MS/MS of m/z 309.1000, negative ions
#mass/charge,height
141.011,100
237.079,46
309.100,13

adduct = [M-H]-
neutral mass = 310.1084
formula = C15H19ClN2O3
rdbe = 7
smiles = Cc1cc(Cl)ccc1OC(C)C(=O)NC1CCC(=O)NC1
instrument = Bruker timsTOF Pro 2
collision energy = 20 eV
ccs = 174.8
